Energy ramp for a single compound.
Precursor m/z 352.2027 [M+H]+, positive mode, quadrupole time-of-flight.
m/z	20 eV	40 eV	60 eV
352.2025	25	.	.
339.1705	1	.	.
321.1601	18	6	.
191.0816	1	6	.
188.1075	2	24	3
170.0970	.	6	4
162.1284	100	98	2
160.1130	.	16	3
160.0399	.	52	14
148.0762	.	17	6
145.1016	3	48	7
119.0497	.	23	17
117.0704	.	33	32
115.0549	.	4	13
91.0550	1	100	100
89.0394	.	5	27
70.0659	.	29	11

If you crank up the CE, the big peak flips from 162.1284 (C11H16N+) to 91.0550 (C7H7+).
{"formula": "C21H25N3O2", "smiles": "c1ccccc1CC1CCCN1C(=O)NCc1cccc(C(=O)NC)c1", "name": "2-benzyl-N-{[3-(methylcarbamoyl)phenyl]methyl}pyrrolidine-1-carboxamide"}
